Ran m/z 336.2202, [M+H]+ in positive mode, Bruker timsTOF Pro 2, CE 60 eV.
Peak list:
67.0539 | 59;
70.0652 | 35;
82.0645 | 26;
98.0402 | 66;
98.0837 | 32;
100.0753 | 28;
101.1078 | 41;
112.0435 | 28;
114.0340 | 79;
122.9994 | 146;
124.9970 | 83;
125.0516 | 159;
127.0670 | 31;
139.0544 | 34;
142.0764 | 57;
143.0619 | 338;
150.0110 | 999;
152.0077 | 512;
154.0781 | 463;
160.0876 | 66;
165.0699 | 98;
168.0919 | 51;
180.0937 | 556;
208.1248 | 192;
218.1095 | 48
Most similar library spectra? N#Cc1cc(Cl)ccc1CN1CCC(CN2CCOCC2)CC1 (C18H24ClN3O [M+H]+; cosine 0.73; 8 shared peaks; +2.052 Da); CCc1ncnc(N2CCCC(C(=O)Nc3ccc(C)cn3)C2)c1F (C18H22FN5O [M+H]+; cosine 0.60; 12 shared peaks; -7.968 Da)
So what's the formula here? C17H26FN5O
Which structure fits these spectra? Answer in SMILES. CCc1ncnc(N2CCCC(C(=O)N3CCN(C)CC3)C2)c1F
